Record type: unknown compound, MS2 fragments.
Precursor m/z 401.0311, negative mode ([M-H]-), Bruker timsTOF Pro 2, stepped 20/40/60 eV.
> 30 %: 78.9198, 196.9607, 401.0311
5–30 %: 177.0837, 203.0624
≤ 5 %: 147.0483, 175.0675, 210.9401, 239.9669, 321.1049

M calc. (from [M-H]-): 401.0311 + 1.0073 = 402.0384 Da
Allowing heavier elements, C19H16BrFN2O2 fits at +1.1 ppm (RDBE 12).
Annotated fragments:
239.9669 C9H7BrNO2-, loss of C10H8FN
203.0624 C11H8FN2O-, loss of C8H7BrO
196.9607 C8H6BrO-, loss of C11H9FN2O
177.0837 C10H10FN2-, loss of C9H5BrO2
78.9198 Br-, loss of C19H15FN2O2; bromide
Our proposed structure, O=C(NCCc1c[nH]c2ccc(F)cc12)C1COc2ccc(Br)cc21, matches the formula C19H16BrFN2O2.
